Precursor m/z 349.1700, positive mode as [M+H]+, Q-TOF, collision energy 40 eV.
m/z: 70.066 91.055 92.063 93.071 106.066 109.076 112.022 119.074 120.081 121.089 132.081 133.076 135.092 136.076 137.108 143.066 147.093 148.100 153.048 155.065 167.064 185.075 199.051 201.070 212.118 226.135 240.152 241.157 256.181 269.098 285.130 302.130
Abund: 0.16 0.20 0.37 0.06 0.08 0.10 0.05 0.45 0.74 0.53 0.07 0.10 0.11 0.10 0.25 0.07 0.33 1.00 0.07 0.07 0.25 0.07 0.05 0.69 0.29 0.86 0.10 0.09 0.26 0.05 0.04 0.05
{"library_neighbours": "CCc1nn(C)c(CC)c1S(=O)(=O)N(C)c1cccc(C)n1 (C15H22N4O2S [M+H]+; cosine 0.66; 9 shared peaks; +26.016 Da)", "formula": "C17H24N4O2S", "fragments": "201.070 C8H13N2O2S+, 148.100 C9H12N2+, 121.089 C8H11N+, 120.081 C8H10N+, 119.074 C8H9N+", "smiles": "CCc1nn(C)c(CC)c1S(=O)(=O)Nc1ccc2c(c1)CN(C)C2"}
